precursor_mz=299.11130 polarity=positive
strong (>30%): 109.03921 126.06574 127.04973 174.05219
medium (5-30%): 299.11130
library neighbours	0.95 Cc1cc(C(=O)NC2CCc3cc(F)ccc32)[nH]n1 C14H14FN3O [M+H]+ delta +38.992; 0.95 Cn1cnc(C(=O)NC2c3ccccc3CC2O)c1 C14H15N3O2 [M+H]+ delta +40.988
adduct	[M+H]+
neutral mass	298.1041
formula	C13H13F3N4O
groups	amide; pyridine; pyrazole; trifluoromethyl
smiles	Cc1cc(C(=O)NC(C)c2ccc(C(F)(F)F)nc2)n[nH]1
instrument	Orbitrap ID-X
collision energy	20% (normalized)
